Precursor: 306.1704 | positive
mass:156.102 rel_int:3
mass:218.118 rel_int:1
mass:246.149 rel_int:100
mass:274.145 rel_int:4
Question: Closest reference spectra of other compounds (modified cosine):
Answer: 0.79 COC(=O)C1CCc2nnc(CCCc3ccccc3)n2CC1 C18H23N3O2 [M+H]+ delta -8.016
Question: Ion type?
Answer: [M+H]+
Question: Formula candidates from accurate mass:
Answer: C17H23NO4 (+1.4 ppm), C11H24N5O3P (+4.7 ppm), C15H20FN5O (-6.8 ppm), C15H22F3NO2 (+9.4 ppm), C14H27NO4S (-9.7 ppm); 18 CHNOPSFCl formulas within 10 ppm
Question: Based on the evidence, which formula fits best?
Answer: C17H23NO4
Question: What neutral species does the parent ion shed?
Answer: CH4O (methanol) to 274.145
Question: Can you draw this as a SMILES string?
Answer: CCOC(=O)C1CCCN(C(=O)C(OC)c2ccccc2)C1
Question: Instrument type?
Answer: Bruker timsTOF Pro 2
Question: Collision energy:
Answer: 20 eV
Question: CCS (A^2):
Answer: 167.5
